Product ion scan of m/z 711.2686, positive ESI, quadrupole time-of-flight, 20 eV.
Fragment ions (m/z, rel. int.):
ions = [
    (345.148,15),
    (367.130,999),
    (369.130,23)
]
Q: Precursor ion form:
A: [2M+Na]+
Q: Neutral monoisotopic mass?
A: 344.1406
Q: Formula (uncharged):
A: C15H24N2O5S
